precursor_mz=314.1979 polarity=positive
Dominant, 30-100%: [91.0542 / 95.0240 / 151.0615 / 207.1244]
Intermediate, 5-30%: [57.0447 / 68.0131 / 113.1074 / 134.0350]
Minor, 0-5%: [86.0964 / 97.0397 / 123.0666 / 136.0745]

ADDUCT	[M+H]+
NEUTRAL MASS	313.1903
FORMULA	C17H23N5O
DIAGNOSTIC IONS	91.0542 = benzyl/tropylium
SMILES	CCCCN(C)c1ncc(C(=O)NCc2ccccc2)c(N)n1
NAME	4-AMINO-N-BENZYL-2-[BUTYL(METHYL)AMINO]PYRIMIDINE-5-CARBOXAMIDE
INSTRUMENT	Orbitrap ID-X
COLLISION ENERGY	60% (normalized)
